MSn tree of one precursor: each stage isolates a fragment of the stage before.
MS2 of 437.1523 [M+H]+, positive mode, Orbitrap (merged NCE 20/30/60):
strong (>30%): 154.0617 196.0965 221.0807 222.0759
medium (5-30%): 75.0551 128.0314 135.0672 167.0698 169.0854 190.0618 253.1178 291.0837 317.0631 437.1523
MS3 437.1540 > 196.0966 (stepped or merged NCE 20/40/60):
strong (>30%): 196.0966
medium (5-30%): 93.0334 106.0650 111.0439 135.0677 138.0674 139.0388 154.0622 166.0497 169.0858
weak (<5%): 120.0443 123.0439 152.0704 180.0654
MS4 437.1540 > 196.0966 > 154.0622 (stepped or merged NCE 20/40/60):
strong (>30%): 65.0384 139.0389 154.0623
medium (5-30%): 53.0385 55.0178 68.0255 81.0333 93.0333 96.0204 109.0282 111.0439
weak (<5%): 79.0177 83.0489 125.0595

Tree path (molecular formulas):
C18H24F3N2O7+ -(C8H10F3NO4)-> C10H14NO3+ -(C2H4N)-> C8H10O3+
Deduce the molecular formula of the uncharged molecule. C18H23F3N2O7. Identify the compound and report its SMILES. c1(OC)cc(C2NC(=O)N(C)C(O)(C(F)(F)F)C2C(=O)OCC)cc(OC)c1OC.
